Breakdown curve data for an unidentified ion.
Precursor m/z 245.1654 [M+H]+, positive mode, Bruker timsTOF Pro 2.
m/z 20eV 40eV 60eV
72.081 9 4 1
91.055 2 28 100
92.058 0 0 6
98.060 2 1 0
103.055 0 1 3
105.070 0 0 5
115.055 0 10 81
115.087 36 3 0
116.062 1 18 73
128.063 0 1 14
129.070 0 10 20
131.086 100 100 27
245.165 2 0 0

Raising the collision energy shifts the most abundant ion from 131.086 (C10H11+) to 91.055 (C7H7+).
- Major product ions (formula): 131.086 C10H11+; 129.070 C10H9+; 128.063 C10H8+; 116.062 C9H8+; 115.087 C5H11N2O+; 115.055 C9H7+; 91.055 C7H7+
- Which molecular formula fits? C15H20N2O
- Suggested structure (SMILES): C=CCN(C)C(=O)NC1CCc2c(C)cccc21
